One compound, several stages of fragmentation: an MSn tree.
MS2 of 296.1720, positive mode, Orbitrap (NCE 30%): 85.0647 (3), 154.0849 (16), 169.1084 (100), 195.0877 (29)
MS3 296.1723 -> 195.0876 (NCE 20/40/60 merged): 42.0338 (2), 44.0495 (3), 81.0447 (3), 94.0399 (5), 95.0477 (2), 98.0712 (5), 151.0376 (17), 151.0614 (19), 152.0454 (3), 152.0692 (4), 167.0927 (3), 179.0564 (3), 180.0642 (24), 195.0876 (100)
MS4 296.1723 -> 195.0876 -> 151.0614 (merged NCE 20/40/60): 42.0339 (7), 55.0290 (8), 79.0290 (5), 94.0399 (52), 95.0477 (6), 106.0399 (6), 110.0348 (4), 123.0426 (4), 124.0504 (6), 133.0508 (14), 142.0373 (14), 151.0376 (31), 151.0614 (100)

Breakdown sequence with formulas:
C13H22N5O3+ -(C5H11NO)-> C8H11N4O2+ -(C2H4O)-> C6H7N4O+
ADDUCT	[M+H]+
FORMULA	C13H21N5O3
SMILES	COc1ncnc(N(C)C)c1NC(=O)NC1(C)CCOC1
